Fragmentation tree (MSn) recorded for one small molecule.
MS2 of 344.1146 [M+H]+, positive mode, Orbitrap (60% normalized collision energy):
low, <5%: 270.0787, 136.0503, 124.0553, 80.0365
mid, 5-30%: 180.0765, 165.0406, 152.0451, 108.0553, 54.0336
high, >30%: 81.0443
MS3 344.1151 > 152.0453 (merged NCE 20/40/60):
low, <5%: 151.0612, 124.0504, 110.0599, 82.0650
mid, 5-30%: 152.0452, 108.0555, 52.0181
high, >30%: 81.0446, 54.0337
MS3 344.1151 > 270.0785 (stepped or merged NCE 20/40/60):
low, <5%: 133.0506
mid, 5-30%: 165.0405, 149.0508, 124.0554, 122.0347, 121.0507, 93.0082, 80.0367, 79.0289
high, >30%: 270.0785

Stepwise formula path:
C16H15FN5O3+ -(C10H9FN2O)-> C6H6N3O2+
C16H15FN5O3+ -(C3H6O2)-> C13H9FN5O+
Question: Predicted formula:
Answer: C16H14FN5O3
Question: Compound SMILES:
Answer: CCOC(=O)CNc1ncncc1-c1nc(-c2ccccc2F)no1
